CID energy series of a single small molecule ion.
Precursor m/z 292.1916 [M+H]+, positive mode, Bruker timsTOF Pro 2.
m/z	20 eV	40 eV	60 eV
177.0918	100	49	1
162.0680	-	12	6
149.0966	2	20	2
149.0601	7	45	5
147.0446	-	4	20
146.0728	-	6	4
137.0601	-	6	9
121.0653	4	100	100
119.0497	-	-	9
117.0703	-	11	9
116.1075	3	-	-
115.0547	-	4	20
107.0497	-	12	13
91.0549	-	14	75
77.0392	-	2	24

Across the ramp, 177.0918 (C11H13O2+) is the base peak at the low end and 121.0653 (C8H9O+) at the high end.
- Fragment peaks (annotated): 177.0918 C11H13O2+; 162.0680 C10H10O2+; 149.0966 C10H13O+; 149.0601 C9H9O2+; 147.0446 C9H7O2+; 121.0653 C8H9O+; 117.0703 C9H9+; 115.0547 C9H7+
- What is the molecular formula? C17H25NO3
- Suggested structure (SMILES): C1CC(NC2CCCOc3ccc(OC)cc32)CCC1O
